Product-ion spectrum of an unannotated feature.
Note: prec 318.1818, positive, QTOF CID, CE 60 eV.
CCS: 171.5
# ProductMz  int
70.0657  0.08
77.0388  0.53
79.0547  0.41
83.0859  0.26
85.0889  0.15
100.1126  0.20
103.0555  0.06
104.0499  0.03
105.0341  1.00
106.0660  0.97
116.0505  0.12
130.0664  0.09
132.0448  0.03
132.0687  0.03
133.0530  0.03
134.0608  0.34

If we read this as [M+H]+, the neutral should be 318.1818 - 1.0073 = 317.1745 Da.
Considering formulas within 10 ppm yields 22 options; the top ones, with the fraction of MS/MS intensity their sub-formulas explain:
C10H23N9OS -0.3 ppm, 95%
C17H23N3O3 +1.8 ppm, 100%
C11H24N7O2P +5.1 ppm, 95%
Fragment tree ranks C17H23N3O3 first (+1.8 ppm, RDBE 8).
MS2 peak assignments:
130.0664 C9H8N+, loss of C8H16N2O3
116.0505 C8H6N+, loss of C9H18N2O3
106.0660 C7H8N+, loss of C10H16N2O3
100.1126 C6H14N+, loss of C11H10N2O3
85.0889 C5H11N+, loss of C12H13N2O3
83.0859 C6H11+, loss of C11H13N3O3
79.0547 C6H7+, loss of C11H17N3O3
77.0388 C6H5+, loss of C11H19N3O3; phenyl
70.0657 C4H8N+, loss of C13H16N2O3
In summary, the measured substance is Cc1noc(-c2ccccc2)c1NC(=O)NC(C)(C)C(C)(C)O, of composition C17H23N3O3.
